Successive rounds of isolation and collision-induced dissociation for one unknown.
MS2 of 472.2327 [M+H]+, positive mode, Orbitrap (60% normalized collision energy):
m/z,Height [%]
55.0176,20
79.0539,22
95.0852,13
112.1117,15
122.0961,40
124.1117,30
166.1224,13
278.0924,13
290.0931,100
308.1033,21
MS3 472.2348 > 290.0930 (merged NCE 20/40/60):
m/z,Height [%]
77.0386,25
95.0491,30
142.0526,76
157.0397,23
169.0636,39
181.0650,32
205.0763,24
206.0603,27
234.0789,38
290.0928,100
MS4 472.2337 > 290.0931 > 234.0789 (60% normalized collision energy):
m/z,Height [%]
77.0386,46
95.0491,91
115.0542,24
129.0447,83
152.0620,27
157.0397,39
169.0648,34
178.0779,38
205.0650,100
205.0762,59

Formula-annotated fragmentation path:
C27H30N5O3+ -(C10H18N2O)-> C17H12N3O2+ -(C2H2NO)-> C15H10N2O+
Question: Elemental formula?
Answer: C27H29N5O3
Question: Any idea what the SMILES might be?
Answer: C=CC(=O)N1CCC(C2CCNc3c(C(N)=O)c(-c4ccc(Oc5ccccc5)cc4)nn32)CC1
Question: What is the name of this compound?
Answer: Zanubrutinib
